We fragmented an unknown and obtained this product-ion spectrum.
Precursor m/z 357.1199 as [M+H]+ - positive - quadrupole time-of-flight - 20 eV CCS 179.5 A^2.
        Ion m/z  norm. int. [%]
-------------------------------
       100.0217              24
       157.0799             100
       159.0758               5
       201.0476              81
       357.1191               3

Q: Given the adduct [M+H]+, what is the neutral mass? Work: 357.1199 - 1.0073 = 356.1126 Da.
10 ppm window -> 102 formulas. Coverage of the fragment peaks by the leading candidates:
C10H16N10O3S -0.4 ppm, 100%
C15H18F2N4O2S +2.2 ppm, 100%
C14H20ClF3N2O3 +3.3 ppm, 100%
Coverage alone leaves C15H18F2N4O2S and C10H16N10O3S tied. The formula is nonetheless C15H18F2N4O2S (+2.2 ppm, RDBE 8).
Formulas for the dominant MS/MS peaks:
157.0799 C7H13N2S+, loss of C8H6F2N2O2
100.0217 C4H6NS+, loss of C11H13F2N3O2
Candidate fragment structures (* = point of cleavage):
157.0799 *N(CC)CCc1nccs1
100.0217 *Cc1nccs1
Record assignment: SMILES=CCN(CCc1nccs1)C(=O)Nc1cccc(OCC(F)F)n1; formula=C15H18F2N4O2S
